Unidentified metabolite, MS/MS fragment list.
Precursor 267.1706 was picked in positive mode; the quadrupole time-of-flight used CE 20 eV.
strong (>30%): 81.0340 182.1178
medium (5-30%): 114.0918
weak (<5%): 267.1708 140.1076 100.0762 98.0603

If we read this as [M+H]+, the neutral should be 267.1706 - 1.0073 = 266.1633 Da.
There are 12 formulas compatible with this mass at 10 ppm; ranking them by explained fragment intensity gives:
C14H22N2O3 +1.1 ppm, 100%
C8H23N6O2P +4.9 ppm, 44%
C7H19FN8O2 +6.9 ppm, 43%
C9H23ClN6O +4.3 ppm, 42%
C7H22N8OS -1.5 ppm, 6%
Consensus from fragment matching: C14H22N2O3 (+1.1 ppm error, RDBE 5).
Top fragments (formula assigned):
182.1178 C10H16NO2+, loss of C4H7NO
140.1076 C8H14NO+, loss of C6H9NO2
114.0918 C6H12NO+, loss of C8H11NO2
100.0762 C5H10NO+, loss of C9H13NO2
81.0340 C5H5O+, loss of C9H18N2O2
Structural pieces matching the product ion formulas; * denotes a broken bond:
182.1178 *N(Cc1ccco1)CC1CCCO1
114.0918 *CN(*)CC1CCCO1
100.0762 *N(*)CC1CCCO1
81.0340 *Cc1ccco1
Everything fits CC(C)NC(=O)N(Cc1ccco1)CC1CCCO1, a C14H22N2O3 molecule.
